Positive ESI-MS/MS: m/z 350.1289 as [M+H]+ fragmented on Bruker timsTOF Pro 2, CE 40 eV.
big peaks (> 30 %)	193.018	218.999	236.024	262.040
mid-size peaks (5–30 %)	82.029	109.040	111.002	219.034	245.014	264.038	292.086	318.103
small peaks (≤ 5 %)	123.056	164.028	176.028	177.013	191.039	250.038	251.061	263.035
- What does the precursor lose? CH4O (methanol) to 318.103
- Which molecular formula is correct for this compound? C15H19N5O3S
- Which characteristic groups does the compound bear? methoxy; imidazole; thiazole; pyrimidine
- Resolved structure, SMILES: CCCCn1c(=O)[nH]c(=O)c2c1nc(-c1cscn1)n2CCOC
